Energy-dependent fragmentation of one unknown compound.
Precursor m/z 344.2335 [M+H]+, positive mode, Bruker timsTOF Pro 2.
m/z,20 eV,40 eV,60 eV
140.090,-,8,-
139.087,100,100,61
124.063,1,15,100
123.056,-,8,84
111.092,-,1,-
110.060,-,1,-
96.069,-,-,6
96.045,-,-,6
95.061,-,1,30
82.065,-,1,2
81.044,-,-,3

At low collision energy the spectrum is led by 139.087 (C7H11N2O+); at high energy, 124.063 (C6H8N2O+) takes over.
{"formula": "C20H29N3O2", "smiles": "COc1c(CN2CCC(OCc3ccccc3C)CC2)c(C)nn1C"}
